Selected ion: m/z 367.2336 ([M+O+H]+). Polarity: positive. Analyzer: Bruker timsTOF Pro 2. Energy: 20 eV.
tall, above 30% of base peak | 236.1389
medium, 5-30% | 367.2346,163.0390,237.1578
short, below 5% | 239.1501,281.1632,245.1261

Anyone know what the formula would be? C18H30N4O3
Major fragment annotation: 239.1501 C11H19N4O2+, 236.1389 C12H18N3O2+
Molecular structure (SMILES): CC1CN(CCN(C)C(=O)c2c[nH]nc2C2CCOCC2)CC(C)O1
